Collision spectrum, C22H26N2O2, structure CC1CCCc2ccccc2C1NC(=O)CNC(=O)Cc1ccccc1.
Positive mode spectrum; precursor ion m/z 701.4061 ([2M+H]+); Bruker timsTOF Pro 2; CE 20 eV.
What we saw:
S (>30%)	351.207
M (5-30%)	193.099
W (<5%)	178.079
Ion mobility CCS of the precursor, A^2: 261.1
